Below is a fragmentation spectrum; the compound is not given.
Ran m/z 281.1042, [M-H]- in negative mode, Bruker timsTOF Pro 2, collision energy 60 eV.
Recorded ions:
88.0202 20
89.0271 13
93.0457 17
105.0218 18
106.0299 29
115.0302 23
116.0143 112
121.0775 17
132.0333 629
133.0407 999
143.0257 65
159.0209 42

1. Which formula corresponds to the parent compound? C15H14N4O2
2. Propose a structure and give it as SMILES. O=C(Nc1cc(C#N)ccc1O)c1[nH]nc2c1CCCC2
